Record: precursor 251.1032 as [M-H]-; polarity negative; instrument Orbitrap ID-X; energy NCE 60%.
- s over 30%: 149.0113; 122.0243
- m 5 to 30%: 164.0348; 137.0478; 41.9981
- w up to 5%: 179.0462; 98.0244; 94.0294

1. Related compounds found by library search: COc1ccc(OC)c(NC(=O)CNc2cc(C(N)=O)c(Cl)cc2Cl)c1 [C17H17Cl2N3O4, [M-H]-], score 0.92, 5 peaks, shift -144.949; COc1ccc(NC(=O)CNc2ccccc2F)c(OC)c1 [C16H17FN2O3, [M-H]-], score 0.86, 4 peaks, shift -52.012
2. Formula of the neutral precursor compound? C12H16N2O4
3. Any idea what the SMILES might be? COc1ccc(OC)c(NC(=O)CNC(C)=O)c1
